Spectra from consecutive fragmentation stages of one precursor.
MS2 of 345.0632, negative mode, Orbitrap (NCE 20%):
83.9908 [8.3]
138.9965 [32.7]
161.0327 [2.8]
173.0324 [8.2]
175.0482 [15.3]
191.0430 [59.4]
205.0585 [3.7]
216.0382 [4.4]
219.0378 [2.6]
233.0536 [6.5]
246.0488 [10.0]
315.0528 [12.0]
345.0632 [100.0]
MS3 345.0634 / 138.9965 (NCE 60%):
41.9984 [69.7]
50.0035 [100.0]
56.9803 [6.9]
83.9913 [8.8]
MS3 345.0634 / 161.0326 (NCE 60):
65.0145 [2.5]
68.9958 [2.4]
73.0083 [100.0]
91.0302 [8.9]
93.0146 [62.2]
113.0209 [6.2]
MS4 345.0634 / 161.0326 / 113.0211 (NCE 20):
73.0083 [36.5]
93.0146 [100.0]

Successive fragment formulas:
C13H12F3N4O2S-, minus C8H9F3N2O gives C5H3N2OS-
C13H12F3N4O2S-, minus C7H8N2O2S gives C6H4F3N2-, minus FHN2 gives C6H3F2-
1. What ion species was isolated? [M-H]-
2. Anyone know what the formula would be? C13H13F3N4O2S
3. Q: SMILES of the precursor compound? N(Cc1nccs1)C(=O)Cn1nc(C(F)(F)F)c2c1CCOC2
